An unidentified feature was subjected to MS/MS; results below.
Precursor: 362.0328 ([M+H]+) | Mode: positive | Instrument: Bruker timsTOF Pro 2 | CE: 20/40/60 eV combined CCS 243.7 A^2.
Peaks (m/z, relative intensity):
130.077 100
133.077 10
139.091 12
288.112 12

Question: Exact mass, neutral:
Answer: 361.0263
Question: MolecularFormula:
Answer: C14H11ClF3N3OS
Question: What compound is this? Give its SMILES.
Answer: O=C(Nc1nnc(C(F)(F)F)s1)C1(Cc2ccccc2Cl)CC1
Question: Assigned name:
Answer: 1-[(2-chlorophenyl)methyl]-N-[5-(trifluoromethyl)-1,3,4-thiadiazol-2-yl]cyclopropane-1-carboxamide
